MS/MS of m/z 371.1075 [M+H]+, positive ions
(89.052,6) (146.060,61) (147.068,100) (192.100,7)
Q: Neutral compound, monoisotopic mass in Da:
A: 370.0987
Q: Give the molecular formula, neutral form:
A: C19H18N2O4S
Q: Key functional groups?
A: amide; aniline nitrogen; sulfonamide; benzene ring; furan
Q: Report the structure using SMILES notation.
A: CC(=O)N1CCc2ccc(S(=O)(=O)Nc3ccc4occ(C)c4c3)cc21
Q: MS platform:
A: Bruker timsTOF Pro 2
Q: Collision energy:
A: 20 eV
